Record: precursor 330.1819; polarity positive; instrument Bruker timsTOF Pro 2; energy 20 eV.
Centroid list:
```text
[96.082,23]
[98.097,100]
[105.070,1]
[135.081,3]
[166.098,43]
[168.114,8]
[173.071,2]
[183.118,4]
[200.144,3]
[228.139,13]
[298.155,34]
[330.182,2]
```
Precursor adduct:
[M+H]+
Uncharged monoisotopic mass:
329.1739
Formula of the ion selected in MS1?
C18H24N3O3+
Peak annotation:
298.155 C17H20N3O2+; 228.139 C15H18NO+; 168.114 C8H14N3O+; 166.098 C8H12N3O+; 135.081 C9H11O+; 98.097 C6H12N+; 96.082 C6H10N+
Propose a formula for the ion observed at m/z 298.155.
C17H20N3O2+
In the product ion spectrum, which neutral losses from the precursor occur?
CH4O (methanol) to 298.155
Neutral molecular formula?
C18H23N3O3
Compute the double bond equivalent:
9
Substructure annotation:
amide; methoxy; benzene ring
Please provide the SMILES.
COCc1cccc(CC(=O)N2CCCCCC2c2ncon2)c1
